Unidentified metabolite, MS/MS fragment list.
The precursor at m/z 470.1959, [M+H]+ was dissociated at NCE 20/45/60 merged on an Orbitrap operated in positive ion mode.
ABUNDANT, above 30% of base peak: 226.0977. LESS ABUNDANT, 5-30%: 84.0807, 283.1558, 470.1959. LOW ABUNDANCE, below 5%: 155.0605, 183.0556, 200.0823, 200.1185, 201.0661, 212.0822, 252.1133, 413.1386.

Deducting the [M+H]+ adduct from the precursor gives 470.1959 - 1.0073 = 469.1886 Da.
formula_candidates=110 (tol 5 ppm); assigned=C24H28ClN5O3; error=+1.2 ppm; rdbe=13
Main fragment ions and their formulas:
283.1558 C16H19N4O+, loss of C8H10ClNO2
252.1133 C15H14N3O+, loss of C9H15ClN2O2
226.0977 C13H12N3O+, loss of C11H17ClN2O2
200.1185 C12H14N3+, loss of C12H15ClN2O3
84.0807 C5H10N+, loss of C19H19ClN4O3
Each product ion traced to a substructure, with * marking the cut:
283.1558 *C(=O)Nc1ccc2nc(N3CCN(C)CC3)cc(C)c2c1
84.0807 *CCN(C)CC*
Conclusion: 1-(5-chloro-2,4-dimethoxyphenyl)-3-[4-methyl-2-(4-methylpiperazin-1-yl)quinolin-6-yl]urea, C24H28ClN5O3, COc1cc(OC)c(NC(=O)Nc2ccc3nc(N4CCN(C)CC4)cc(C)c3c2)cc1Cl.
Alternative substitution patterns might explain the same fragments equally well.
